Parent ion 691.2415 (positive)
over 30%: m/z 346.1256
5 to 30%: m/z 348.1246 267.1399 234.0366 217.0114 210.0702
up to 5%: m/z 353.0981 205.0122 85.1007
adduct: [2M+H]+
formula: C14H23N3O3S2
precursor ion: C28H47N6O6S4+
fragments: 346.1256 C14H24N3O3S2+, 234.0366 C7H12N3O2S2+, 210.0702 C9H12N3OS+
rdbe: 5
groups: amide, sulfonamide, thiazole
smiles: CC(C(=O)N1CCc2nc(NS(C)(=O)=O)sc2C1)C(C)(C)C
instrument: Bruker timsTOF Pro 2
collision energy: 20/40/60 eV combined
ccs: 248.4
